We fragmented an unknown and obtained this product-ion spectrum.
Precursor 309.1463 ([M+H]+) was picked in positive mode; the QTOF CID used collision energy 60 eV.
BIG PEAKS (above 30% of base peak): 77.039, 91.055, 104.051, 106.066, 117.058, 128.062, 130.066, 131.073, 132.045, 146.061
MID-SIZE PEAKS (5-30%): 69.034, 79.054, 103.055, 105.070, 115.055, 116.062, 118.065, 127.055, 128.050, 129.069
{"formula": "C16H16N6O", "smiles": "O=C(Nc1cccc(CNc2ncnc3[nH]ncc23)c1)C1CC1"}
